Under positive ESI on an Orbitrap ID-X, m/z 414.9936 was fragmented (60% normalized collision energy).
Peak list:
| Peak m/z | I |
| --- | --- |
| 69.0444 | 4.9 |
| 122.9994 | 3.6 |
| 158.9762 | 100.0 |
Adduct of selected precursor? [M+H]+. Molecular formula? C18H14Cl4N2O. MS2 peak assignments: 158.9762 C7H5Cl2+, 122.9994 C7H4Cl+, 69.0444 C3H5N2+. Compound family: Benzene and substituted derivatives / Benzylethers. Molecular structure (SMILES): Clc1ccc(C(Cn2ccnc2)OCc2c(Cl)cccc2Cl)c(Cl)c1. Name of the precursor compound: Isoconazole.
